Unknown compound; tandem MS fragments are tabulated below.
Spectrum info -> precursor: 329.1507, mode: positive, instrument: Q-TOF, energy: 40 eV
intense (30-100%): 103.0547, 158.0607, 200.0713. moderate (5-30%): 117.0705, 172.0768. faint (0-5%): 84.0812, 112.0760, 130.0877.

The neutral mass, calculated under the [M+H]+ assumption, is 329.1507 - 1.0073 = 328.1434 Da.
10 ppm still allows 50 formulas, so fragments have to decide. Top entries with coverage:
C11H20N8O2S +1.3 ppm, 78%
C18H20N2O4 +3.4 ppm, 99%
C16H17FN6O -4.2 ppm, 78%
C12H21N6O3P +6.5 ppm, 78%
C11H17FN8O3 +8.1 ppm, 99%
Fragment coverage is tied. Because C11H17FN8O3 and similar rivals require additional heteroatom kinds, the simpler C18H20N2O4 is chosen (+3.4 ppm; RDBE 10).
Observed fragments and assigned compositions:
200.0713 C12H10NO2+, loss of C6H11NO2
172.0768 C11H10NO+, loss of C7H11NO3
158.0607 C10H8NO+, loss of C8H13NO3
Identified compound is 3-methyl-1-[3-(5-phenyl-1,3-oxazol-2-yl)propanoyl]pyrrolidine-3-carboxylic acid; C18H20N2O4; CC1(C(=O)O)CCN(C(=O)CCc2ncc(-c3ccccc3)o2)C1
